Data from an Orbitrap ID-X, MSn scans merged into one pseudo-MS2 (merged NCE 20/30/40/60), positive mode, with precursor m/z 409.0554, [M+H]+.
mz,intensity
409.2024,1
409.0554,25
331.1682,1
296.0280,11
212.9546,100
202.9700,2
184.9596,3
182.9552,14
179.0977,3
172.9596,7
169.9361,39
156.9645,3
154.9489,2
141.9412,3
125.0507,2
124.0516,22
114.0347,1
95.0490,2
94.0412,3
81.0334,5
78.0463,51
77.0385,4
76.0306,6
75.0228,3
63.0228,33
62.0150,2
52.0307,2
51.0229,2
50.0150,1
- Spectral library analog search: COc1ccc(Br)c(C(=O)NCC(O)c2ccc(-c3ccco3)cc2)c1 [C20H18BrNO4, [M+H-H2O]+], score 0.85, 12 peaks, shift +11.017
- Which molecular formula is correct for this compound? C18H18BrFN2O3
- Precursor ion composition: C18H19BrFN2O3+
- SMILES: COc1ccc(Br)c(C(=O)N2CCC(COc3ccc(F)cn3)C2)c1
